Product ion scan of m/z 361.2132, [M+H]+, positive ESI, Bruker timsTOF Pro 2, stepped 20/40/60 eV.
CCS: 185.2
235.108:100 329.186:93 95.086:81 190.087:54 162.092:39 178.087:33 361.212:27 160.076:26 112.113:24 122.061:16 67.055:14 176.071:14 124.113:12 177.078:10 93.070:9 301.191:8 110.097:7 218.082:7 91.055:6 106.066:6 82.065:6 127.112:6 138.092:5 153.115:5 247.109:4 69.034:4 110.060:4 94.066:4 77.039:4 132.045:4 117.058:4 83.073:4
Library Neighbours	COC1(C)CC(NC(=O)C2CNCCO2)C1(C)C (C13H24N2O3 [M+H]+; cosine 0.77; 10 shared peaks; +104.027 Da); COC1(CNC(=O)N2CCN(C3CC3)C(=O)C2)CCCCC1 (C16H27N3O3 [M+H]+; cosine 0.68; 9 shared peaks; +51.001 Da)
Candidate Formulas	C20H28N2O4 (+2.8 ppm), C14H30F2N2O6 (-3.5 ppm), C15H26F2N6O2 (-7.2 ppm), C10H30Cl2N10 (+7.6 ppm); 39 CHNOPSFCl formulas within 10 ppm
Formula	C20H28N2O4
Fragments	329.186 C19H25N2O3+, 235.108 C12H15N2O3+, 190.087 C11H12NO2+, 162.092 C10H12NO+, 95.086 C7H11+
Smiles	COC1C(C)C(NC(=O)COc2ccc(N3CCCC3=O)cc2)C1(C)C
